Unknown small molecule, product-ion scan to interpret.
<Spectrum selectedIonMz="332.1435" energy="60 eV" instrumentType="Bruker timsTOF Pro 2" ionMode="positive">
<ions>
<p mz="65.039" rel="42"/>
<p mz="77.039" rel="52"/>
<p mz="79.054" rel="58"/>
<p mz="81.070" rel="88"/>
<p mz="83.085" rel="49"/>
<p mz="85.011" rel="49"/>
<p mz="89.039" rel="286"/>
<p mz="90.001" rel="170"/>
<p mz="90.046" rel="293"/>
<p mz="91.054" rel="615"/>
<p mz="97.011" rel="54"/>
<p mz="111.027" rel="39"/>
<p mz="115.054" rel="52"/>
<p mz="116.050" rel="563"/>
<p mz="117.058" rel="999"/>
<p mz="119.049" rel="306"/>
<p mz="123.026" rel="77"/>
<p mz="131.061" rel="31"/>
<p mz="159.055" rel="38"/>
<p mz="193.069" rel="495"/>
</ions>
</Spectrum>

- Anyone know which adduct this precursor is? [M+H]+
- Write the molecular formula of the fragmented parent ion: C17H22N3O2S+
- Assigned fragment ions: 91.054 C7H7+, 90.046 C7H6+, 89.039 C7H5+
- Can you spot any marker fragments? 77.039 = phenyl
- Formula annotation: C17H21N3O2S
- functional_groups: amide, thioether, benzene ring
- Compound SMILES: Cc1ccccc1-c1nnc(SCC(=O)NC2CCCCC2)o1
